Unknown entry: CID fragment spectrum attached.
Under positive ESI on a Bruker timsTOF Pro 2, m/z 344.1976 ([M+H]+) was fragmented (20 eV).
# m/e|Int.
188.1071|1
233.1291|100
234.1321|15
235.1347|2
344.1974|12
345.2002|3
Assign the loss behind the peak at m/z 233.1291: C6H9NO
Deduce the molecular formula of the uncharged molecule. C19H25N3O3
Rings/DBs: 9
Connectivity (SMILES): COc1ccccc1N1CCC(CNC(=O)N(C)Cc2ccco2)C1
